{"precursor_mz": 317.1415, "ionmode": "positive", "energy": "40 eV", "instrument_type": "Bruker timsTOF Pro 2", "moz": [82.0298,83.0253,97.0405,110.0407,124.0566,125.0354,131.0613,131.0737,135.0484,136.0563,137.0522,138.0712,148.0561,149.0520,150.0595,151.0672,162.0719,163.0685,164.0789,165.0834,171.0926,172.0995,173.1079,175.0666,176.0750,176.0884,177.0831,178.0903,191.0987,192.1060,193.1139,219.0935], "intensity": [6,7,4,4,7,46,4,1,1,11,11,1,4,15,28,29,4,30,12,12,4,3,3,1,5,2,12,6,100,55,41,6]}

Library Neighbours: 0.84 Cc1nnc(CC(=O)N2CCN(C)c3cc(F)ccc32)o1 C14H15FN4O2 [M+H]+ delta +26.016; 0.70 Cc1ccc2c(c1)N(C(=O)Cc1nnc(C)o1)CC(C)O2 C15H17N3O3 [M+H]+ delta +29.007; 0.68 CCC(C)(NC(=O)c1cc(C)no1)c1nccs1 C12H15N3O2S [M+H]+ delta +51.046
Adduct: [M+H]+
Candidate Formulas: C16H17FN4O2 (+2.1 ppm), C17H26Cl2O (-5.8 ppm), C19H24S2 (+7.2 ppm); 47 CHNOPSFCl formulas within 10 ppm
Formula: C16H17FN4O2
Precursor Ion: C16H18FN4O2+
Name: 1-(4-cyclopropyl-7-fluoro-1,2,3,4-tetrahydroquinoxalin-1-yl)-2-(5-methyl-1,3,4-oxadiazol-2-yl)ethan-1-one
Smiles: Cc1nnc(CC(=O)N2CCN(C3CC3)c3ccc(F)cc32)o1
